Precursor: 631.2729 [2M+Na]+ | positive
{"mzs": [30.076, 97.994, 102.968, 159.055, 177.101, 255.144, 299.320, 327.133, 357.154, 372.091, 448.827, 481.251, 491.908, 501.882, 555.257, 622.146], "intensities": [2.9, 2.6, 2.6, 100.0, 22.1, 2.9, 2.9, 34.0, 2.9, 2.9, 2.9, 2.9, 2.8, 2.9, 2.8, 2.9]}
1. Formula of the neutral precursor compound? C16H20N2O4
2. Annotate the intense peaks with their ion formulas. 177.101 C8H14N2NaO+, 159.055 C9H7N2O+
3. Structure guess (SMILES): c1(N2CCN(C(=O)C3OCCOC3C)CC2=O)ccccc1
4. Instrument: Bruker timsTOF Pro 2
5. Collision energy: 60 eV
6. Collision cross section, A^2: 232.2
